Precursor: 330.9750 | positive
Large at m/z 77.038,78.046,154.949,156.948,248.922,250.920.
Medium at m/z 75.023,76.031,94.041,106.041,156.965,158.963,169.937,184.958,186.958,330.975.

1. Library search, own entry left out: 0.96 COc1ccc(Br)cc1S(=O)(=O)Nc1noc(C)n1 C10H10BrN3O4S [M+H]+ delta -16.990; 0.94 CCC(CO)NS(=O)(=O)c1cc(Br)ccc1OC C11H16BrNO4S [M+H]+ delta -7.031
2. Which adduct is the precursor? [M+H]+
3. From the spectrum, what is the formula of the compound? C11H11BrN2O3S
4. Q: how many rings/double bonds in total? 7
5. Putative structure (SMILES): COc1ccc(Br)cc1S(=O)(=O)n1ccc(C)n1
6. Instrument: Bruker timsTOF Pro 2
7. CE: stepped 20/40/60 eV
8. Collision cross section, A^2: 158.8
